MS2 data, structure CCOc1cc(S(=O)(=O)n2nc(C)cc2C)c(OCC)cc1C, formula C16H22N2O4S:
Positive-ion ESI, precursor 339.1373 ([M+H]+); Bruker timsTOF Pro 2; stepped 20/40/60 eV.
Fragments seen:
strong (>30%): 151.076 [C9H11O2+] 179.107 [C11H15O2+] 199.043 [C9H11O3S+]
medium (5-30%): 136.053 139.040 171.012 195.103 243.069 [C11H15O4S+]
CCS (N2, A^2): 175.7
